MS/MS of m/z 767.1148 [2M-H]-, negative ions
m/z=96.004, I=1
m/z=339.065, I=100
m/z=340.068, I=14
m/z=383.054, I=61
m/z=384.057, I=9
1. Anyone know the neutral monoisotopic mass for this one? 384.0614
2. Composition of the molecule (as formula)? C16H17FN2O4S2
3. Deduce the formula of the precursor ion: C32H33F2N4O8S4-
4. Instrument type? Bruker timsTOF Pro 2
5. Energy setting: 20/40/60 eV combined
6. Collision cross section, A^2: 249.3
